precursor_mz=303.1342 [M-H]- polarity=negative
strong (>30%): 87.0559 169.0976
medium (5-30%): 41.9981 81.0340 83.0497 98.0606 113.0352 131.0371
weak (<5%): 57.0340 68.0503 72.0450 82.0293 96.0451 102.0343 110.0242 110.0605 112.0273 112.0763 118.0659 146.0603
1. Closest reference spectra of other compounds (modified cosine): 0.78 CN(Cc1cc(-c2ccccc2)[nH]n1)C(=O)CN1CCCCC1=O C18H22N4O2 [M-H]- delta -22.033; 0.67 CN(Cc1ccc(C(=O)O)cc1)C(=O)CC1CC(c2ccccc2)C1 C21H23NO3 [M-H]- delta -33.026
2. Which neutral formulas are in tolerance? C11H21ClN6O2 (+0.1 ppm), C11H20F4N2O3 (+1.5 ppm), C16H20N2O4 (-2.7 ppm), C16H23ClF2O (+3.0 ppm), C8H22ClFN6O3 (-3.7 ppm); 15 CHNOPSFCl formulas within 5 ppm
3. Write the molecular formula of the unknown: C16H20N2O4
4. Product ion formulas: 169.0976 C8H13N2O2-; 113.0352 C4H5N2O2-; 87.0559 C3H7N2O-
5. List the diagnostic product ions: 41.9981 = cyanate
6. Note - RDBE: 8
7. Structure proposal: O=C1CCCCN1CC(=O)N(C)Cc1ccc(C(=O)O)cc1
8. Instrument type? Orbitrap ID-X
9. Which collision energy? NCE 60%
